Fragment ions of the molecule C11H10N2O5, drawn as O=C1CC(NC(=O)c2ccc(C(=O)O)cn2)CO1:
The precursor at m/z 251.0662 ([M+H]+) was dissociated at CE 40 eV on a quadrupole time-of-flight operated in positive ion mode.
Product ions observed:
TALL (above 30% of base peak): 122.0244
MEDIUM (5-30%): 85.0292 / 136.0403 / 140.0352 / 149.0359 / 163.0509 / 191.0460
SHORT (below 5%): 150.0190
